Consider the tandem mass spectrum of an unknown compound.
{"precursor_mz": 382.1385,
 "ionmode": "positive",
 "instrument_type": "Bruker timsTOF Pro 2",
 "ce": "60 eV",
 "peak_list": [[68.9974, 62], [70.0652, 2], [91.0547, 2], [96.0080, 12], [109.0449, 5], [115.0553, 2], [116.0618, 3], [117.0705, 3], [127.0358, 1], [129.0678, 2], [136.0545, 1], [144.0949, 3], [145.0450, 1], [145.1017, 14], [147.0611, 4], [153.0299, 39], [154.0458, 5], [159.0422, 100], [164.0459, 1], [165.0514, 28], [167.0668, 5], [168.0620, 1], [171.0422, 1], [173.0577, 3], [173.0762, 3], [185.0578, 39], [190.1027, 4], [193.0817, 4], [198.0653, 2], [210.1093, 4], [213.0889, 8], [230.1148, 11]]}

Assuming [M+H]+, what neutral mass results? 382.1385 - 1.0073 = 381.1312 Da.
115 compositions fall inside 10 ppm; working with C18H18F3N3O3 (+3.1 ppm; RDBE 10).
How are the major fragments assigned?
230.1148 C12H15F3N+, loss of C6H4N2O3
185.0578 C10H8F3+, loss of C8H11N3O3
165.0514 C10H7F2+, loss of C8H12FN3O3
159.0422 C8H6F3+, loss of C10H13N3O3
153.0299 C6H5N2O3+, loss of C12H14F3N
145.1017 C11H13+, loss of C7H6F3N3O3
96.0080 C4H2NO2+, loss of C14H17F3N2O
The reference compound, Cn1c(=O)[nH]cc(C(=O)N2CCCC(c3cccc(C(F)(F)F)c3)C2)c1=O, has the formula C18H18F3N3O3.
